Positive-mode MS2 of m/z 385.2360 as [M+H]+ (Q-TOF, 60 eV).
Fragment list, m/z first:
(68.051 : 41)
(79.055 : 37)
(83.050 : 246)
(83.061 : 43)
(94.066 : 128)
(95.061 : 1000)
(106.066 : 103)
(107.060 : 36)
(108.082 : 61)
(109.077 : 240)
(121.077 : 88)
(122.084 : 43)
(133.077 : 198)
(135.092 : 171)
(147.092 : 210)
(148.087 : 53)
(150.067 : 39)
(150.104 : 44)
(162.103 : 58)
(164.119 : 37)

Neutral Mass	384.2274
Fragments	147.092 C9H11N2+, 133.077 C8H9N2+, 109.077 C6H9N2+, 95.061 C5H7N2+, 83.050 C5H7O+
Formula	C20H28N6O2
Smiles	N(CC1CN(C(=O)Cn2cc(C)cn2)CC1c1cncn1C)C(=O)C1(C)CC1
